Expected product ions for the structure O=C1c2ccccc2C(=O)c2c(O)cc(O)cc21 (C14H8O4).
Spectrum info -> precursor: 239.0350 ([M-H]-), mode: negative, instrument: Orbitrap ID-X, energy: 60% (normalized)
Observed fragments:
155.049; 45
167.049; 207 = C12H7O-
183.044; 47 = C12H7O2-
195.044; 936 = C13H7O2-
197.023; 83
210.031; 205 = C13H6O3-
211.039; 999 = C13H7O3-
239.034; 231 = C14H7O4-
